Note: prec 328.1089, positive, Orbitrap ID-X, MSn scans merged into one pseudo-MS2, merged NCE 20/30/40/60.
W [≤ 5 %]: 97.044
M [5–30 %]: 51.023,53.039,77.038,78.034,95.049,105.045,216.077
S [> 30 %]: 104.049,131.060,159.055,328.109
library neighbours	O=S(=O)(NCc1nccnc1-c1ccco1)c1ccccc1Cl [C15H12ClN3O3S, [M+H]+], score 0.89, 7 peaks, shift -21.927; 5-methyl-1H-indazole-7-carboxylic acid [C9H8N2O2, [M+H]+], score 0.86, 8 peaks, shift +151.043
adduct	[M+H]+
neutral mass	327.1019
formula	C17H14FN3O3
smiles	O=C(COc1ccc(F)cc1)NCc1nccnc1-c1ccco1
